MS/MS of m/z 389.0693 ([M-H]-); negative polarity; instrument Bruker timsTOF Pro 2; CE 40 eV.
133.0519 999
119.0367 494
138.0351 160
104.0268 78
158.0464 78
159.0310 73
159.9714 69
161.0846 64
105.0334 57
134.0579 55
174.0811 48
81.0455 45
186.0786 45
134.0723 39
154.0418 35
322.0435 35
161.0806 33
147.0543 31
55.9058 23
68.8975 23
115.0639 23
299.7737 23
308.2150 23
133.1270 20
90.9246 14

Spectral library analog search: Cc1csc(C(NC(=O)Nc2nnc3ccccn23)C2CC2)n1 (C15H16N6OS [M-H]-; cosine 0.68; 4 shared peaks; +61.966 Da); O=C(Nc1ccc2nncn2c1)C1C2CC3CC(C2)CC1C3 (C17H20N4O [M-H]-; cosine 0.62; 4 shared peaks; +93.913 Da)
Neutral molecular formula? C17H16Cl2N6O
Ion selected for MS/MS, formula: C17H15Cl2N6O-
Top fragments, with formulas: 186.0786 C9H8N5-; 159.9714 C6H4Cl2N-; 159.0310 C7H3N4O-; 158.0464 C7H4N5-; 133.0519 C6H5N4-; 119.0367 C5H3N4-; 81.0455 C4H5N2-
Identified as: N-[1-(2,4-dichlorophenyl)pyrrolidin-3-yl]-2-{[1,2,4]triazolo[1,5-a]pyrimidin-2-yl}acetamide
Structure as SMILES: O=C(Cc1nc2ncccn2n1)NC1CCN(c2ccc(Cl)cc2Cl)C1
